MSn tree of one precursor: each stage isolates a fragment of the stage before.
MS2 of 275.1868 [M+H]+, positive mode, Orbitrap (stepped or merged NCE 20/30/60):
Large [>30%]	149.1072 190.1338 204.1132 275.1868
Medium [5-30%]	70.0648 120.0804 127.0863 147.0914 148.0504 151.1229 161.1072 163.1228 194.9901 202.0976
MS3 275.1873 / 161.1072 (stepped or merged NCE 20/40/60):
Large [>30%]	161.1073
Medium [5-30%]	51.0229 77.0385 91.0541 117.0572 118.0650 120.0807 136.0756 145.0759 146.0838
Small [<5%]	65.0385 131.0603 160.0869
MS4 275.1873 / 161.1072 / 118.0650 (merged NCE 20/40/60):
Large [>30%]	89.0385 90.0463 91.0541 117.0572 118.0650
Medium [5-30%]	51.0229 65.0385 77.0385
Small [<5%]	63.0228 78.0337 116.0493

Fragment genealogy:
C15H23N4O+, minus C5H10N2O gives C10H13N2+, minus C2H5N gives C8H8N+
What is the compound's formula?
C15H22N4O
Which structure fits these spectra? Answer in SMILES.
C=CCNC(=O)CN1CCc2ccnc(N(C)C)c2C1
